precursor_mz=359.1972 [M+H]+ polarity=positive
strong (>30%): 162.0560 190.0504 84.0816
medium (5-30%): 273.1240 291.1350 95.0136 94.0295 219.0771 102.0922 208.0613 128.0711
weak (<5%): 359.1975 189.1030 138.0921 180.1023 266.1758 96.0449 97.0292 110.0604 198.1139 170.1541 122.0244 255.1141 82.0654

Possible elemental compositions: C13H23F5N6 (-1.4 ppm), C20H26N2O4 (+1.9 ppm), C18H31FN2S2 (-3.8 ppm), C15H26F4N2O3 (+5.5 ppm), C18H25F3N2O2 (+8.7 ppm); 55 CHNOPSFCl formulas within 10 ppm
Give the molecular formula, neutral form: C20H26N2O4
Formula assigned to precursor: C20H27N2O4+
Structure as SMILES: Cc1oc(-c2ccco2)nc1CC(=O)N1CCC(OC2CCCC2)CC1
Which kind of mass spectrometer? Bruker timsTOF Pro 2
Collision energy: 40 eV
Collision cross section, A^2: 194.4
